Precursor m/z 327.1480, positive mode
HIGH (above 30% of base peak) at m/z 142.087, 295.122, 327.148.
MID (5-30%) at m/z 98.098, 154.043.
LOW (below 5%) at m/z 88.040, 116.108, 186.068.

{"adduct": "[M+H]+", "formula": "C16H23ClN2O3", "groups": "alcohol; methoxy; urea; benzene ring; piperidine; aryl chloride", "name": "N-[2-(3-chlorophenyl)-2-methoxyethyl]-3-(hydroxymethyl)piperidine-1-carboxamide", "smiles": "OCC1CCCN(C(=O)NCC(OC)c2cccc(Cl)c2)C1", "instrument": "Bruker timsTOF Pro 2", "collision_energy": "20 eV", "ccs": "169.8"}
